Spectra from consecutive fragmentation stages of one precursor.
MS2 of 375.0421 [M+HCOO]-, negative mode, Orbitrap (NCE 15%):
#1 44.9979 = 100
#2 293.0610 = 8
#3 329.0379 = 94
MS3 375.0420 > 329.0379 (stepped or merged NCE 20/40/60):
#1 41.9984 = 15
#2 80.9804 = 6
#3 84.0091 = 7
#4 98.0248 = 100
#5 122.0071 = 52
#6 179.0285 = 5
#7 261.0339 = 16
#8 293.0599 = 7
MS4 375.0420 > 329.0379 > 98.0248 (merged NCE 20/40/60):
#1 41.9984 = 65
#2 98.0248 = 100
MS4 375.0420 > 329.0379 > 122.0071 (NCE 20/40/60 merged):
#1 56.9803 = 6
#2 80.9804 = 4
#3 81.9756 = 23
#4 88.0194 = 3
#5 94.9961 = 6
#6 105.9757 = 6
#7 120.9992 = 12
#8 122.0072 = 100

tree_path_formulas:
C14H16ClN2O6S- -(CH2O2)-> C13H14ClN2O4S- -(C9H10ClNO2S)-> C4H4NO2-
C14H16ClN2O6S- -(CH2O2)-> C13H14ClN2O4S- -(C7H10ClNO4)-> C6H4NS-
- Deduce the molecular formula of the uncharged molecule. C13H15ClN2O4S
- Structure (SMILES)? COC(CNC(=O)CN1C(=O)CCC1=O)c1ccc(Cl)s1
